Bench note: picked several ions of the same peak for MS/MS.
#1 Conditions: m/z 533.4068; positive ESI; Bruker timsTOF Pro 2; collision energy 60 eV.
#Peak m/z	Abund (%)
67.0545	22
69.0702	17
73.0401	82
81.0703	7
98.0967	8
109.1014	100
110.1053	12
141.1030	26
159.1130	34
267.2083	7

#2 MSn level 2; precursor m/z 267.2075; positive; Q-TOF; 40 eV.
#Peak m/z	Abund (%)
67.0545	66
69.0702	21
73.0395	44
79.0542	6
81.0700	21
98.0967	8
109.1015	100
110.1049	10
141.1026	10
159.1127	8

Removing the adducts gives 266.1998 from 533.4068 as [2M+H]+, 266.2002 from 267.2075 as [M+H]+.
formula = C15H26N2O2
fragments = from the [2M+H]+ precursor, 159.1130 C7H15N2O2+, 141.1030 C7H13N2O+, 109.1014 C8H13+, 73.0401 C2H5N2O+, 67.0545 C5H7+
smiles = CC(C)(O)C1CN(C(=O)NC2CCCC3(CC3)C2)C1
